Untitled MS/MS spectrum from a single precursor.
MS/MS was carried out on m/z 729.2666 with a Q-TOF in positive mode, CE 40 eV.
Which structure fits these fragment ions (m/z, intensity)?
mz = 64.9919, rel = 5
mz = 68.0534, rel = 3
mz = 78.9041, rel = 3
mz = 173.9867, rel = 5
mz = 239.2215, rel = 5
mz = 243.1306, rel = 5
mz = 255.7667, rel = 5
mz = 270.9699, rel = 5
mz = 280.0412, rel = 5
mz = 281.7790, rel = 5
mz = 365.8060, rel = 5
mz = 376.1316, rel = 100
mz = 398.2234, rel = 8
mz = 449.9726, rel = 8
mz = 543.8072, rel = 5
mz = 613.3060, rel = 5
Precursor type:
[2M+Na]+
Assigned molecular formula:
C18H24ClNO4
Predicted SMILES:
Cc1cc(OCC(=O)N2CCCC(CCC(=O)O)C2)cc(C)c1Cl
